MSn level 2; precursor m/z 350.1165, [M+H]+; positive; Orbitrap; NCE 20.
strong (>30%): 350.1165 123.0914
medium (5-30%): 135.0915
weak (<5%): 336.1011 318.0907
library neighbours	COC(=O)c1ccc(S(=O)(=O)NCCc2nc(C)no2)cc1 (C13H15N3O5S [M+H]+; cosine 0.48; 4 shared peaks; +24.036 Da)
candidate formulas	C16H19N3O4S (-1.2 ppm), C16H22ClF2NOS (+3.9 ppm), C22H14F3N (+4.0 ppm); 43 CHNOPSFCl formulas within 5 ppm
formula	C16H19N3O4S
smiles	COC(=O)c1ccc(S(=O)(=O)NCc2cnn3c2CCCC3)cc1
